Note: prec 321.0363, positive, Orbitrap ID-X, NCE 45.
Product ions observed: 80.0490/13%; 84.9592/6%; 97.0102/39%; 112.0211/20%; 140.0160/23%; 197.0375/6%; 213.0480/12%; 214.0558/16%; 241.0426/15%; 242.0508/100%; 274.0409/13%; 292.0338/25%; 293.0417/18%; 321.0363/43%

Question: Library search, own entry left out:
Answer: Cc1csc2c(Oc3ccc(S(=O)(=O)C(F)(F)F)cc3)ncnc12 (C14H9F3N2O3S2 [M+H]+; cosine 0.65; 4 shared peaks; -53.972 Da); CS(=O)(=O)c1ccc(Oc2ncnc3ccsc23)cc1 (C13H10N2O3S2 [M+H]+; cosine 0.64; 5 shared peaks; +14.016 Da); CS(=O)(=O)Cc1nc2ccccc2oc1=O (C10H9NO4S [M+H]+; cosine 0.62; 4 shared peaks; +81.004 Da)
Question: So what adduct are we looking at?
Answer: [M+H]+
Question: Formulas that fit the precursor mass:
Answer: C14H12N2O3S2 (+0.3 ppm), C9H5ClN10O2 (+1.5 ppm), C11H13O9P (-2.2 ppm); 51 CHNOPSFCl formulas within 5 ppm
Question: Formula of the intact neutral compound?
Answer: C14H12N2O3S2
Question: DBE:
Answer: 10
Question: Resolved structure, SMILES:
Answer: CS(=O)(=O)c1ccc(Nc2nc(-c3ccoc3)cs2)cc1
